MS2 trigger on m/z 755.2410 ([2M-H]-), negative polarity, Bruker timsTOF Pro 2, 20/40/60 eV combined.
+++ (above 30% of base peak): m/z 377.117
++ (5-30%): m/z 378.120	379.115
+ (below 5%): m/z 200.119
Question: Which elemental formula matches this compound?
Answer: C21H19ClN4O
Question: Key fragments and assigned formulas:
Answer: 377.117 C21H18ClN4O-
Question: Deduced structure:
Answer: O=C(c1cc2cc(Cl)ccc2[nH]1)N1CCC(c2nc3ccccc3[nH]2)CC1
